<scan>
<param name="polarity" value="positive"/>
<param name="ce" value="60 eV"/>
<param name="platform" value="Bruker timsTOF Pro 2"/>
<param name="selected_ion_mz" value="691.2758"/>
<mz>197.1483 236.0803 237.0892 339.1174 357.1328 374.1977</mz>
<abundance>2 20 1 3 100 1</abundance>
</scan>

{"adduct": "[2M+Na]+", "formula": "C19H18N4O2", "name": "(2R)-N,3-diphenyl-2-[(1H-pyrazol-3-yl)formamido]propanamide", "smiles": "O=C(NC(Cc1ccccc1)C(=O)Nc1ccccc1)c1cc[nH]n1"}
